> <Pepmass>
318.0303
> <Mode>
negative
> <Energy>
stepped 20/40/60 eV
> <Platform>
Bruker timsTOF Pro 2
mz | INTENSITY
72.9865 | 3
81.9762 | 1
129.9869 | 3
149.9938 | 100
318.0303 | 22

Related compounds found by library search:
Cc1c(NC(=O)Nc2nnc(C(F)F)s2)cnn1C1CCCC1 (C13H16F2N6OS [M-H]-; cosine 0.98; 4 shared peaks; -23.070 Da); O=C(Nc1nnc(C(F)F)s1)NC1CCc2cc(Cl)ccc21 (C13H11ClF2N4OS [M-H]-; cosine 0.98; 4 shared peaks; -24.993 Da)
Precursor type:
[M-H]-
Which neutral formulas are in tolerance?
C10H11F2N5OS2 (+0.8 ppm), C8H2F5N9 (+7.0 ppm), C8H19ClN3O2PS2 (+9.7 ppm); 76 CHNOPSFCl formulas within 10 ppm
Formula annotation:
C10H11F2N5OS2
Which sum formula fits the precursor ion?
C10H10F2N5OS2-
Fragment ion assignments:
149.9938 C3H2F2N3S-, 129.9869 C3HFN3S-
Structure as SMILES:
Cc1csc(C(C)NC(=O)Nc2nnc(C(F)F)s2)n1
